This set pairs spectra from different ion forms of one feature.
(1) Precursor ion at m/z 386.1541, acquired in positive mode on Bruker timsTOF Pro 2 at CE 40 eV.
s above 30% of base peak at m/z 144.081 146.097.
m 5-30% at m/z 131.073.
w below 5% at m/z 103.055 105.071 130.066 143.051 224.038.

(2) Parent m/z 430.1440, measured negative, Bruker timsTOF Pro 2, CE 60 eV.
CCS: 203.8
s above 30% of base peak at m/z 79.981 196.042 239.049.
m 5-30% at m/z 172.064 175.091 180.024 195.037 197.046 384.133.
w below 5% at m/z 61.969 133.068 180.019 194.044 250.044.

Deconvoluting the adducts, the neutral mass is 385.1468 from 386.1541 as [M+H]+, 385.1458 from 430.1440 as [M+HCOO]-.
FORMULA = C20H23N3O3S
FRAGMENTS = from the [M+HCOO]- precursor, 239.049 C10H11N2O3S-, 195.037 C9H9NO2S-, 79.981 H2NO2S-, 61.969 NOS-
SMILES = CN1Cc2ccccc2C(NC(=O)c2cc3c(c(S(N)(=O)=O)c2)CCC3)C1
